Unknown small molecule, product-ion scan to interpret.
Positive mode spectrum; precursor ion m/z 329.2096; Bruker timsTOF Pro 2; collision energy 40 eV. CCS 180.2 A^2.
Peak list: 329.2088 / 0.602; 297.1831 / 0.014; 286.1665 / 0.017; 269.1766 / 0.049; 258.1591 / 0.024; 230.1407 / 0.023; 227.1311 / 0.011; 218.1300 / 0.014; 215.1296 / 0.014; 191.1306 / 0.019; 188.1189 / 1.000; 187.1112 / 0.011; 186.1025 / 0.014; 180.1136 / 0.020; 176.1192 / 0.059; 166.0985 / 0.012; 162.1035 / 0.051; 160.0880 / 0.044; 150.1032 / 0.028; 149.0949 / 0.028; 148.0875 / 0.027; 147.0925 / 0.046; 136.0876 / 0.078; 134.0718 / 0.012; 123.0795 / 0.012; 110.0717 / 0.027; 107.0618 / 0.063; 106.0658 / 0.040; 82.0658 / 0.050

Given [M+H]+, one obtains M = 329.2096 - 1.0073 = 328.2023 Da.
At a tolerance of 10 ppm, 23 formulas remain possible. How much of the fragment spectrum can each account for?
C14H25FN6O2 +0.1 ppm, 37%
C15H29N4O2P -1.5 ppm, 38%
C19H27F3O +2.8 ppm, 76%
C17H24N6O +3.5 ppm, 100%
C21H28O3 -4.6 ppm, 76%
m/z 107.0618 cannot arise from C21H28O3, but from C17H24N6O it is readily C6H7N2+.
Fragment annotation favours C17H24N6O, with a +3.5 ppm error and RDBE of 9.
Subformula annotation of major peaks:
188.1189 C11H14N3+, loss of C6H11N3O
176.1192 C10H14N3+, loss of C7H11N3O
162.1035 C9H12N3+, loss of C8H13N3O
160.0880 C9H10N3+, loss of C8H15N3O
147.0925 C9H11N2+, loss of C8H14N4O
136.0876 C7H10N3+, loss of C10H15N3O
107.0618 C6H7N2+, loss of C11H18N4O
82.0658 C5H8N+, loss of C12H17N5O
So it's COCc1nc(C)cc(N2CCC(c3nncn3C3CC3)CC2)n1, which fits C17H24N6O.
